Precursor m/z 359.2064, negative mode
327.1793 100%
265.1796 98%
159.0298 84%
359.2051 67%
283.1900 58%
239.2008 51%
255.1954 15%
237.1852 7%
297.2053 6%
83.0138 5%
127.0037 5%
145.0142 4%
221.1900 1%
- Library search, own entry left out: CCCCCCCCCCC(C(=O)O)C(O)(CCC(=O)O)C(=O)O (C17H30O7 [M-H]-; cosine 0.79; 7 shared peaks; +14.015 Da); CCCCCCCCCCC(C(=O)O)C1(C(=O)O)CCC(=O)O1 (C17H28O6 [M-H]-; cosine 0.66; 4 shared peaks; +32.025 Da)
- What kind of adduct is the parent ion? [M-H]-
- Assigned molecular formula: C18H32O7
- MS2 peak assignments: 327.1793 C17H27O6-, 283.1900 C16H27O4-, 265.1796 C16H25O3-, 239.2008 C15H27O2-, 159.0298 C6H7O5-
- SMILES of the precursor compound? CCCCCCCCCCC(C(=O)O)C(O)(CCC(=O)OC)C(=O)O
- Instrument: Orbitrap ID-X
- Energy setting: 20% (normalized)
